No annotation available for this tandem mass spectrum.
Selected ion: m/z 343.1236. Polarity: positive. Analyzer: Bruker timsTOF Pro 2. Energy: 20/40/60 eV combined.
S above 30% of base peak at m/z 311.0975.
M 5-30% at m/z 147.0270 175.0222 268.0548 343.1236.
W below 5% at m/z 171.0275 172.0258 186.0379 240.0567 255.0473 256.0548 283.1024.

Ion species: [M+H]+. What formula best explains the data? C17H18N4O2S. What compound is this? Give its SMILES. COCc1c(C(=O)N2CCn3c(C)nnc3C2)sc2ccccc12.
